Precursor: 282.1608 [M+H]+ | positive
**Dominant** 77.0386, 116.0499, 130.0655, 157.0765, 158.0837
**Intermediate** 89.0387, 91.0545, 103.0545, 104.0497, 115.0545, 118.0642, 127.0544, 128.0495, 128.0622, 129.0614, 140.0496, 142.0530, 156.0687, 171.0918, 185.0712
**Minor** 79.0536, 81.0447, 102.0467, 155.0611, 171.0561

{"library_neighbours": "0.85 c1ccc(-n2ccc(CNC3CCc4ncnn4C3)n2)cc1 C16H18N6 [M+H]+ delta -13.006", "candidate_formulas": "C17H19N3O (+2.5 ppm), C7H17F2N9O (+4.0 ppm), C7H20FN9S (-4.0 ppm), C12H19F4N3 (+7.2 ppm), C12H25FNO3P (-7.4 ppm); 14 CHNOPSFCl formulas within 10 ppm", "formula": "C17H19N3O", "fragments": "185.0712 C11H9N2O+, 158.0837 C10H10N2+, 157.0765 C10H9N2+, 104.0497 C7H6N+, 77.0386 C6H5+", "smiles": "Cn1nc(-c2ccccc2)cc1C(=O)N1CCC12CCC2", "instrument": "Bruker timsTOF Pro 2", "collision_energy": "60 eV", "ccs": "172.6"}
